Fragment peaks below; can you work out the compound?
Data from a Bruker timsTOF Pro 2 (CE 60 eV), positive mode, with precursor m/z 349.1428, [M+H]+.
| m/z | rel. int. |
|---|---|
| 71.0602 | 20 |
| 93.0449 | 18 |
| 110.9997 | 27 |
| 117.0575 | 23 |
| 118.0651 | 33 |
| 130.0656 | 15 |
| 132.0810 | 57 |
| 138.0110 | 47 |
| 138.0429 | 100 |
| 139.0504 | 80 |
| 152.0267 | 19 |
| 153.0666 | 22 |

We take [M+H]+, so the intact neutral weighs 349.1428 - 1.0073 = 348.1355 Da.
Elemental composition C17H21ClN4O2 (+0.6 ppm, RDBE 9), picked from 82 formulas within 10 ppm.
The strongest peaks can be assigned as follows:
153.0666 C7H9N2O2+, loss of C10H13ClN2
139.0504 C6H7N2O2+, loss of C11H15ClN2
138.0110 C7H5ClN+, loss of C10H17N3O2
132.0810 C9H10N+, loss of C8H12ClN3O2
118.0651 C8H8N+, loss of C9H14ClN3O2
117.0575 C8H7N+, loss of C9H15ClN3O2
110.9997 C6H4Cl+, loss of C11H18N4O2
Which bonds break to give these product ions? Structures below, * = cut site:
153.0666 *C(=O)c1c(C)nn(C)c1OC
110.9997 *c1ccc(Cl)cc1
Identity: 1-(4-chlorophenyl)-4-(5-methoxy-1,3-dimethyl-1H-pyrazole-4-carbonyl)piperazine, C17H21ClN4O2, structure c1(OC)c(C(=O)N2CCN(c3ccc(Cl)cc3)CC2)c(C)nn1C.
